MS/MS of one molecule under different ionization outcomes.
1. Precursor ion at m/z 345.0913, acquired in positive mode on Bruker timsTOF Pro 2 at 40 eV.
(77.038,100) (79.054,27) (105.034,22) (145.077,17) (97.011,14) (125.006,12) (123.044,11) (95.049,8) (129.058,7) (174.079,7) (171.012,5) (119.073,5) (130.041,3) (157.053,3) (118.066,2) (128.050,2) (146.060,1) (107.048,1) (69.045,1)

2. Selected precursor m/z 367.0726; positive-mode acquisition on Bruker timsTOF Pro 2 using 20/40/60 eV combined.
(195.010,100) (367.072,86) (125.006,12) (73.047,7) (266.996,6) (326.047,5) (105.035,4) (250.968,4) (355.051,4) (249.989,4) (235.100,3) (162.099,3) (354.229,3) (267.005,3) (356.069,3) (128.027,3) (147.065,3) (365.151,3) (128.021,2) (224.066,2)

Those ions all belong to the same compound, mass 344.0840 from 345.0913 as [M+H]+, 344.0834 from 367.0726 as [M+Na]+.
{"formula": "C17H16N2O4S", "fragments": "from the [M+H]+ precursor, 145.077 C9H9N2+; 105.034 C7H5O+; 97.011 C5H5S+; 79.054 C6H7+; 77.038 C6H5+", "smiles": "COc1ccccc1S(=O)(=O)Nc1c(C)noc1-c1ccccc1"}
